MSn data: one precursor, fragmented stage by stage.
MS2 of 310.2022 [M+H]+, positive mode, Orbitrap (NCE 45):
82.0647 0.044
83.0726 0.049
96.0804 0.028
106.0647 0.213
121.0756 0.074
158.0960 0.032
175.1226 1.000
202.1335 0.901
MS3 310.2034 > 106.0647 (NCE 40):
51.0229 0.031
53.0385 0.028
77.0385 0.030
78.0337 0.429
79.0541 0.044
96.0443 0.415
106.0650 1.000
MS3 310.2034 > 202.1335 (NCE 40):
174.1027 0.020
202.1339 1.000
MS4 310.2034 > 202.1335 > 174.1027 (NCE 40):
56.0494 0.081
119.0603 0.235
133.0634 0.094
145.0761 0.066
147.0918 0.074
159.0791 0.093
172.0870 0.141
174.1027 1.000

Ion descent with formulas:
C18H24N5+ -(C11H16N4)-> C7H8N+
C18H24N5+ -(C6H8N2)-> C12H16N3+ -(C2H4)-> C10H12N3+
- Give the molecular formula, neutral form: C18H23N5
- Structure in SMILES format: c1ccc(CN2CCCC(Nc3ncnc4c3CCC4)C2)nc1
- Structure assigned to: N-{5H,6H,7H-CYCLOPENTA[D]PYRIMIDIN-4-YL}-1-[(PYRIDIN-2-YL)METHYL]PIPERIDIN-3-AMINE
